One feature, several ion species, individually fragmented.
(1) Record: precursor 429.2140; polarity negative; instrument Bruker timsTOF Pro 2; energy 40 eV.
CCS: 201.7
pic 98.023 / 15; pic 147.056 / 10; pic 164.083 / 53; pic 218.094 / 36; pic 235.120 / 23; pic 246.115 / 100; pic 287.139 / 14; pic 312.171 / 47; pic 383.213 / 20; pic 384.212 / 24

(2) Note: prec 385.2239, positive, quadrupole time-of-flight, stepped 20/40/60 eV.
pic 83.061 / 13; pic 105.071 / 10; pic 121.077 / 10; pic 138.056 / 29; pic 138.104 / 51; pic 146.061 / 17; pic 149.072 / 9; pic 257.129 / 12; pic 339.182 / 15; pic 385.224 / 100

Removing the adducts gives 384.2158 from 429.2140 as [M+HCOO]-; 384.2166 from 385.2239 as [M+H]+.
FORMULA	C21H28N4O3
FRAGMENTS	from the [M+HCOO]- precursor, 312.171 C18H22N3O2-; 246.115 C14H16NO3-; 235.120 C11H15N4O2-; 218.094 C11H12N3O2-; 164.083 C8H10N3O-
SMILES	CCOCc1ccccc1CNC(=O)C1CC(=O)N(CC)C1c1nccn1C
